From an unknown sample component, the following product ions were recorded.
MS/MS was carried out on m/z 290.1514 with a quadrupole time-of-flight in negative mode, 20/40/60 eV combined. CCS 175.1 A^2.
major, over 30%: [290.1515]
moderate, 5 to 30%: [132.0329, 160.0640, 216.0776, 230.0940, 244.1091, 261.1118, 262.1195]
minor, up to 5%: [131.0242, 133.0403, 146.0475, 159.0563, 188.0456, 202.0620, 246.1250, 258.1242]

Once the [M-H]- adduct is accounted for, M = 290.1514 + 1.0073 = 291.1587 Da.
My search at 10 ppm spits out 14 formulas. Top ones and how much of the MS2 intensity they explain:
C15H21N3O3 +1.3 ppm, 97%
C10H22ClN7O +4.3 ppm, 90%
C9H22N7O2P +4.9 ppm, 93%
C10H21F4N3O2 +5.8 ppm, 62%
C8H18FN9O2 +6.6 ppm, 71%
Scoring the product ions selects C15H21N3O3 (mass error +1.3 ppm, RDBE 7).
Breaking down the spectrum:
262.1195 C13H16N3O3-, loss of ethylene (C2H4)
261.1118 C13H15N3O3-, loss of C2H5
244.1091 C13H14N3O2-, loss of C2H6O
230.0940 C12H12N3O2-, loss of C3H8O
216.0776 C11H10N3O2-, loss of C4H10O
160.0640 C9H8N2O-, loss of C6H12NO2
132.0329 C7H4N2O-, loss of C8H16NO2
Match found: C15H21N3O3 / CCN(CCOC)C(=O)c1ccc2c(c1)[nH]c(=O)n2CC
